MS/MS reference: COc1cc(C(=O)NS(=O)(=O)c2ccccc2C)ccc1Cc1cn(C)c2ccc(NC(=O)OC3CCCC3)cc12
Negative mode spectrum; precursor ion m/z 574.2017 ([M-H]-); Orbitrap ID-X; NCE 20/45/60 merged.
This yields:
moderate, 5-30%:
63.9620 [O2S-], 155.0167 [C7H7O2S-], 235.0864, 279.0765, 292.1083, 414.0912, 447.1249, 458.0810, 488.1282 [C26H22N3O5S-]
intense, above 30% of base peak:
107.0498 [C7H7O-], 170.0275 [C7H8NO2S-], 432.1019 [C23H18N3O4S-], 462.1497 [C25H24N3O4S-], 574.2006 [C31H32N3O6S-]
